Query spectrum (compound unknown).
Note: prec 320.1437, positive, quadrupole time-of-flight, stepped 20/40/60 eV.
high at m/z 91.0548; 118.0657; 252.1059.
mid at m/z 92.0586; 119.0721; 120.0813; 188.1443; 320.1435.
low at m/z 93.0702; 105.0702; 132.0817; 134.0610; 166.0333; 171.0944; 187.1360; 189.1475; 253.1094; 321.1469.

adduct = [M+H]+
formula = C16H21N3O2S
smiles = c1cc(Cn2cccn2)ccc1CNS(=O)(=O)CC1(C)CC1
name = 1-(1-methylcyclopropyl)-N-({4-[(1H-pyrazol-1-yl)methyl]phenyl}methyl)methanesulfonamide
